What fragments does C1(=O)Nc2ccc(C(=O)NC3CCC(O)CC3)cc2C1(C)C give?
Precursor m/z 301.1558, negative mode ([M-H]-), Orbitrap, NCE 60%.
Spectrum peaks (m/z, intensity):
above 30% of base peak:
286.1320 [C16H18N2O3-] / 285.1241 [C16H17N2O3-] / 160.0763 [C10H10NO-] / 145.0528 [C9H7NO-]
5-30%:
301.1553 [C17H21N2O3-] / 203.0820 [C11H11N2O2-] / 188.0587 [C10H8N2O2-] / 41.9981 [CNO-]
